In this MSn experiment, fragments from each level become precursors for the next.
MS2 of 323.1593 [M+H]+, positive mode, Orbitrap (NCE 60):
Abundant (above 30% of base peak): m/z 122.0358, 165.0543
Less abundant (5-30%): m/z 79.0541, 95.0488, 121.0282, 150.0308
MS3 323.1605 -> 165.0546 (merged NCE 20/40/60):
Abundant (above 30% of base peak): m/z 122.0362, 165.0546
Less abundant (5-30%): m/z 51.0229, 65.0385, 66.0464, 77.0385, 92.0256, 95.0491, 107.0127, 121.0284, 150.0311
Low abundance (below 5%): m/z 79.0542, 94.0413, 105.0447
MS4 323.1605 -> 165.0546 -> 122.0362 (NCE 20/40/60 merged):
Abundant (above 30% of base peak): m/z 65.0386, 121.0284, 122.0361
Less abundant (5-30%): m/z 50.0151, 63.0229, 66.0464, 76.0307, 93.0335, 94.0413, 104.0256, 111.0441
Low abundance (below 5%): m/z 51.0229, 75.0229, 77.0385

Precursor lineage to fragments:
C16H23N2O5+ -(C7H14N2O2)-> C9H9O3+ -(C2H3O)-> C7H6O2+
1. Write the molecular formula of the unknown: C16H22N2O5
2. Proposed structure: COc1cccc(C(=O)N2CCN(C(C)C(=O)O)CC2)c1OC
